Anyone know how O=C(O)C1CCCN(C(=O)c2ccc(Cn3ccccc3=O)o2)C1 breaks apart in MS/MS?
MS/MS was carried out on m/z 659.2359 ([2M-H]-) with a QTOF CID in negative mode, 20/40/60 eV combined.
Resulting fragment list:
329.1143:100[C17H17N2O5-] 285.1249:14[C16H17N2O3-] 174.0562:12[C10H8NO2-] 94.0304:19[C5H4NO-]
